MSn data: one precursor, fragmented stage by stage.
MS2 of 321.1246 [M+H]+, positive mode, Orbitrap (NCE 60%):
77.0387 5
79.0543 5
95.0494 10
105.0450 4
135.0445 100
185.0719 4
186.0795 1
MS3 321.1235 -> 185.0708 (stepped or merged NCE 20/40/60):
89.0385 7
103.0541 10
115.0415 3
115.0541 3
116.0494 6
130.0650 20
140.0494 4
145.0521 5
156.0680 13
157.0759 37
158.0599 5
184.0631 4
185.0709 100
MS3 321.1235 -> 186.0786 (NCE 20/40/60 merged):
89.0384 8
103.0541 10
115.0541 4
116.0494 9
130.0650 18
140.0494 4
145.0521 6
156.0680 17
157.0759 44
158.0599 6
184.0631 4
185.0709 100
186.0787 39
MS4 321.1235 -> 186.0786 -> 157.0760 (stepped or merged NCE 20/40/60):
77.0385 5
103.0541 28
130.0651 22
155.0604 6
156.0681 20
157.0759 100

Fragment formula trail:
C19H17N2O3+ -(C8H8O2)-> C11H9N2O+
C19H17N2O3+ -(C8H7O2)-> C11H10N2O+ -(CHO)-> C10H9N2+
Formula: C19H16N2O3
Class: Isoquinolines and derivatives / Isoquinolones and derivatives
Smiles: c1(C(=O)N2CCn3c2cc2ccccc2c3=O)ccccc1OC
